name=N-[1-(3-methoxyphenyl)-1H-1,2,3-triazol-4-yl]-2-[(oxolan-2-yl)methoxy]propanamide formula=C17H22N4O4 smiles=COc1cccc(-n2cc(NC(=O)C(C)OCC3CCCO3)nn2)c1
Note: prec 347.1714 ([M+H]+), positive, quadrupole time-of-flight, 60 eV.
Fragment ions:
67.0551 (8, C5H7+), 77.0395 (59, C6H5+), 79.0555 (6, C6H7+), 85.0658 (12, C5H9O+), 92.0263 (35), 104.0499 (27, C7H6N+), 107.0498 (65, C7H7O+), 119.0609 (10), 120.0687 (8), 131.0611 (8), 132.0450 (100), 132.0694 (13), 134.0608 (47, C8H8NO+), 146.0607 (12), 147.0632 (41), 191.0932 (10, C9H11N4O+)
CCS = 184.8
